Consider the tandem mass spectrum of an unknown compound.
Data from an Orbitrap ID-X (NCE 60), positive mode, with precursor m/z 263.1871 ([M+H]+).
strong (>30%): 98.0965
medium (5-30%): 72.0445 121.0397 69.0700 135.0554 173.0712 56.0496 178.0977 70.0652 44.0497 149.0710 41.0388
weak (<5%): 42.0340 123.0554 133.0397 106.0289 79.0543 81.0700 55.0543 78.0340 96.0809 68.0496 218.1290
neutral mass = 262.1794
precursor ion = C14H23N4O+
fragments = 135.0554 C7H7N2O+, 121.0397 C6H5N2O+, 98.0965 C6H12N+, 72.0445 C3H6NO+, 69.0700 C5H9+
diagnostic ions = 70.0652 = pyrrolinium (proline/pyrrolidine immonium)
formula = C14H22N4O
rdbe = 6
groups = amide; primary amine; aniline nitrogen; pyridine; pyrrolidine
smiles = CN(C)C(=O)c1ccc(N2CCC(CCN)C2)nc1
